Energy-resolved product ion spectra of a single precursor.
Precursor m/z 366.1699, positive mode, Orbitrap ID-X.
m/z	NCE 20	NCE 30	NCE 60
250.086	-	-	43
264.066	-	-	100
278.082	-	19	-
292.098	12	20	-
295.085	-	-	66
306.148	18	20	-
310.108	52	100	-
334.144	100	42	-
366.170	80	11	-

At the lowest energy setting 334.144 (C21H20NO3+) is the base peak; at the highest, 264.066 (C16H10NO3+) is.
Which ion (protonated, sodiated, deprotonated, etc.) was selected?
[M+H-H2O]+
Which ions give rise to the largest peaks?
334.144 C21H20NO3+, 310.108 C18H16NO4+, 306.148 C20H20NO2+, 295.085 C17H13NO4+, 292.098 C18H14NO3+, 278.082 C17H12NO3+, 264.066 C16H10NO3+, 250.086 C16H12NO2+
Which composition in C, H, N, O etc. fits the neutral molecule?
C22H25NO5
In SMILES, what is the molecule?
COc1ccc(C2(O)c3c(ccc(CC=C(C)C)c3O)NC(=O)C2OC)cc1
Record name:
peniprequinolone
